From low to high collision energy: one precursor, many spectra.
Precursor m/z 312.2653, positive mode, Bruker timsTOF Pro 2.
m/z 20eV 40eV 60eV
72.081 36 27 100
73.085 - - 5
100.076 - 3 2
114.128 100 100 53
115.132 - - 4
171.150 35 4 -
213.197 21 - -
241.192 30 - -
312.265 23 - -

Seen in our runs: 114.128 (C7H16N+) tops the low-energy scan, 72.081 (C4H10N+) tops the high-energy scan.
Give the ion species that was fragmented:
[M+H]+
Major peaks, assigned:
241.192 C13H25N2O2+; 213.197 C12H25N2O+; 171.150 C9H19N2O+; 114.128 C7H16N+; 72.081 C4H10N+
Best-fit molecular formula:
C17H33N3O2
Propose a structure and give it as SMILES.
CNC(CC(C)(C)C)C(=O)NC(C(=O)N1CCCC1)C(C)C
What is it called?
4,4-dimethyl-N-[(2S)-3-methyl-1-oxo-1-(pyrrolidin-1-yl)butan-2-yl]-2-(methylamino)pentanamide
